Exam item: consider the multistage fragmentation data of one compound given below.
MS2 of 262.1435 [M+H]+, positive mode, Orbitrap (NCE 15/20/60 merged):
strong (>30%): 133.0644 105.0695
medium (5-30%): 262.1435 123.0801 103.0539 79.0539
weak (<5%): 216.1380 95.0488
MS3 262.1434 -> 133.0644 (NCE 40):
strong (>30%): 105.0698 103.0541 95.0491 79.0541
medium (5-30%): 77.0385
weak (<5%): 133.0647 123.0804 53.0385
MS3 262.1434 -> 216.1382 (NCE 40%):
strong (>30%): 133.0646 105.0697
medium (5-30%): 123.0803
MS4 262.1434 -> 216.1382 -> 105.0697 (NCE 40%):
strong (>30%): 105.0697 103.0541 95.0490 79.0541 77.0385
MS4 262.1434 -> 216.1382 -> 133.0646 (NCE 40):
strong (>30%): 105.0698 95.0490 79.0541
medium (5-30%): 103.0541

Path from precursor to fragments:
C15H20NO3+ -(C6H11NO2)-> C9H9O+
C15H20NO3+ -(CH2O2)-> C14H18NO+ -(C6H9NO)-> C8H9+
C15H20NO3+ -(CH2O2)-> C14H18NO+ -(C5H9N)-> C9H9O+
1. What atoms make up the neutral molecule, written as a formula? C15H19NO3
2. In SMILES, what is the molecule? Cc1cccc(C(=O)N2CCCCC2C(=O)O)c1C
3. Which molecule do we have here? 1-(2,3-DIMETHYLBENZOYL)PIPERIDINE-2-CARBOXYLIC ACID
